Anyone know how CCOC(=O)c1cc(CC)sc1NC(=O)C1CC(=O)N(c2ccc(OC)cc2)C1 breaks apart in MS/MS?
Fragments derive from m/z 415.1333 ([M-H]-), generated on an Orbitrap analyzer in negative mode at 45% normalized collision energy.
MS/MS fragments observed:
high, > 30 % | 152.0167 / 204.0656 / 208.0428 / 234.0220 / 280.0640
mid, 5–30 % | 198.0577 / 206.0273 / 207.0349
